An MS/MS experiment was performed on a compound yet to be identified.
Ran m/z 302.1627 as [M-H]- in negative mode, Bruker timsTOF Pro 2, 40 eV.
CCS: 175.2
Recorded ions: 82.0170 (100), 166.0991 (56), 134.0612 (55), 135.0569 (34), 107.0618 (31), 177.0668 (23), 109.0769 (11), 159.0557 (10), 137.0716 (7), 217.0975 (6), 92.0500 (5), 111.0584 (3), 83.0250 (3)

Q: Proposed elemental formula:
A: C15H21N5O2
Q: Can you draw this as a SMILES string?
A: Cc1cc(CC(=O)NC2CCCC2Oc2cn[nH]c2)n(C)n1
Q: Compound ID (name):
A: 2-(1,3-dimethyl-1H-pyrazol-5-yl)-N-[(1S,2R)-2-(1H-pyrazol-4-yloxy)cyclopentyl]acetamide
